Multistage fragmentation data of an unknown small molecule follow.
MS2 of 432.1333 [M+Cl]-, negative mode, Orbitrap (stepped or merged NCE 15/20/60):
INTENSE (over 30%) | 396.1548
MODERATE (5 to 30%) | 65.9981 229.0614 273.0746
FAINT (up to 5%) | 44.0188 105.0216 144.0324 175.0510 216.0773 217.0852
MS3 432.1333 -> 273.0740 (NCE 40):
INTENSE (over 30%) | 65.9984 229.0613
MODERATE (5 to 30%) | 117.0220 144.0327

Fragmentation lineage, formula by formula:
C21H23ClN3O5- -(C8H12ClO)-> C13H11N3O4-
{"formula": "C21H23N3O5", "smiles": "CCC(Nc1c(Nc2cccc(C(=O)N(C)C)c2O)c(=O)c1=O)c1ccc(C)o1", "name": "Navarixin"}
